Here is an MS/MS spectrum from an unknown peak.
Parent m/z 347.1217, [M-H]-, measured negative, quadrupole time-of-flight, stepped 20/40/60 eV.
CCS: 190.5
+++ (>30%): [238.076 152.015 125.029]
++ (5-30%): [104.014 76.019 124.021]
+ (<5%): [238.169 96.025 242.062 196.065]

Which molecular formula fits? C18H18F2N2O3
Structure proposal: c1c(F)cccc1COc1ccc(NC(=O)C(C)NC(C)=O)cc1F
